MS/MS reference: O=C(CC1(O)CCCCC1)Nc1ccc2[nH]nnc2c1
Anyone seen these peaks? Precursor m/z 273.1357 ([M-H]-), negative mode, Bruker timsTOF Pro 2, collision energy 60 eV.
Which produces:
64.020 | 2
65.015 | 5
104.038 | 12
132.044 | 6
133.052 | 100
CCS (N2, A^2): 168.8
